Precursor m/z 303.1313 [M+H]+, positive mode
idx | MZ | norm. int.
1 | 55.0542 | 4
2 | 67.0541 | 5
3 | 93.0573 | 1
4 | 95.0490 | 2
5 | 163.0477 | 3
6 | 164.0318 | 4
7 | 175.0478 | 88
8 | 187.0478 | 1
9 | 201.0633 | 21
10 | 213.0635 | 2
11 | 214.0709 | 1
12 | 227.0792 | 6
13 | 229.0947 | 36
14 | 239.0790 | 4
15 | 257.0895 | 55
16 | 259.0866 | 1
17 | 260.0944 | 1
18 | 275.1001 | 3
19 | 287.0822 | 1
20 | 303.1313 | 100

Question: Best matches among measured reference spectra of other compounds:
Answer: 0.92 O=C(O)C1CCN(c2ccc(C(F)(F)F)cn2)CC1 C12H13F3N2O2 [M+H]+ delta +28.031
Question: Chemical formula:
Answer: C14H17F3N2O2
Question: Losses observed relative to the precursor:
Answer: C2H6O (ethanol) to 257.0895
Question: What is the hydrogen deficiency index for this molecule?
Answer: 6
Question: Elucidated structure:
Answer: CCOC(=O)C1CCN(c2ccc(C(F)(F)F)cn2)CC1
Question: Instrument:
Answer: Orbitrap ID-X
Question: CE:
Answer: merged NCE 20/30/45/60
